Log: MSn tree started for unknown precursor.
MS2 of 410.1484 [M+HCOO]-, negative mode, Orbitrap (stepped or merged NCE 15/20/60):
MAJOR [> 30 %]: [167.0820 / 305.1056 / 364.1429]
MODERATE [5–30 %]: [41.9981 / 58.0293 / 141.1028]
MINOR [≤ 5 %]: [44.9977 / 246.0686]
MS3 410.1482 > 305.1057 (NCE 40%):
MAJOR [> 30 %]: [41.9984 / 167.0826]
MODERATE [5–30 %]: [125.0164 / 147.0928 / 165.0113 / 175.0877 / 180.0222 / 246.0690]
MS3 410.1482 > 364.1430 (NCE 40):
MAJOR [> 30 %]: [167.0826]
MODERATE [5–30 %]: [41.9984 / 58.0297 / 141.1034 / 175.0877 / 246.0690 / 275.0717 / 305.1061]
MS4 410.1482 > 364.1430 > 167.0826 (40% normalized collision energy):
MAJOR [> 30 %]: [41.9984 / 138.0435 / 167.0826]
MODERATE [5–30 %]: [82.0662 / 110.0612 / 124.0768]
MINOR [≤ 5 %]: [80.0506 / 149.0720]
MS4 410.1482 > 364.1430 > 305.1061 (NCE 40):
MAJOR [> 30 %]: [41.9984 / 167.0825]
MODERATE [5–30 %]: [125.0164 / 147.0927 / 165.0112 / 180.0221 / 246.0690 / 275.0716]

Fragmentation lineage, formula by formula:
C19H25ClN3O5- -(C3H7NO3)-> C16H18ClN2O2-
C19H25ClN3O5- -(CH2O2)-> C18H23ClN3O3- -(C10H12ClNO)-> C8H11N2O2-
C19H25ClN3O5- -(CH2O2)-> C18H23ClN3O3- -(C2H5NO)-> C16H18ClN2O2-
1. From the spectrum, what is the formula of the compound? C18H24ClN3O3
2. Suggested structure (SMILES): CNC(=O)C1(NC(=O)CC(NC(C)=O)c2ccc(Cl)cc2)CCCC1
